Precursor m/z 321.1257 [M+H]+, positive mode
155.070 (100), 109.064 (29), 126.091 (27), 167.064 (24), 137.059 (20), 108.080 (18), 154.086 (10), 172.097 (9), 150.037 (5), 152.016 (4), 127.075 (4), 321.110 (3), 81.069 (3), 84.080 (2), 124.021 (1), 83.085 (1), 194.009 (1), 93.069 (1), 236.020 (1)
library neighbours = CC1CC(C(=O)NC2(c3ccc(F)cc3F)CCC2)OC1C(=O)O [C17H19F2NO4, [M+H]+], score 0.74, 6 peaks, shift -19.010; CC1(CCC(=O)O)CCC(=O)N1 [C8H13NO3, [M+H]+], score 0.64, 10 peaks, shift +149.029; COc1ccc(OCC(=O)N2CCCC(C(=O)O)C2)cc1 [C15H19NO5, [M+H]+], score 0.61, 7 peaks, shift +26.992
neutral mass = 320.1195
formula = C16H20N2O3S
precursor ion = C16H21N2O3S+
groups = lactone, amide, aniline nitrogen, benzene ring
smiles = Cc1cccc(NC(=S)NC(=O)CC2CC(C)(C)OC2=O)c1
instrument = Orbitrap ID-X
collision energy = NCE 30%
